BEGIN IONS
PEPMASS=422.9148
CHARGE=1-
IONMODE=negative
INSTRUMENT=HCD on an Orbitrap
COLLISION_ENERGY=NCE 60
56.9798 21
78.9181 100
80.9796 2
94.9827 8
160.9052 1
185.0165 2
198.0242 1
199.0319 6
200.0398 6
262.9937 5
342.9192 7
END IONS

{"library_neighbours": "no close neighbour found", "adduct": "[M-H]-", "formula": "C12H13BrN2O4S3", "groups": "aniline nitrogen, sulfonamide, benzene ring, thiophene, aryl bromide", "smiles": "CN(c1cccc(NS(=O)(=O)c2ccc(Br)s2)c1)S(C)(=O)=O"}
